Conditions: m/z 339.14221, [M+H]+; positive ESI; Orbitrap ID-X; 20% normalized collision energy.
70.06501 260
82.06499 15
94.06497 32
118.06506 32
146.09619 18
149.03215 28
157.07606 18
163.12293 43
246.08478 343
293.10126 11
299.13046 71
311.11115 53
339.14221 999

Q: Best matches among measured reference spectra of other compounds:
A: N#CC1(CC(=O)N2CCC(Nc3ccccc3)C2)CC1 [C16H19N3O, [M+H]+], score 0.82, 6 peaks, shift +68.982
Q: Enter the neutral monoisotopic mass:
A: 338.1354
Q: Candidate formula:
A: C16H17F3N4O
Q: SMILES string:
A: O=C(Cn1ccc(C(F)(F)F)n1)N1CCC(Nc2ccccc2)C1
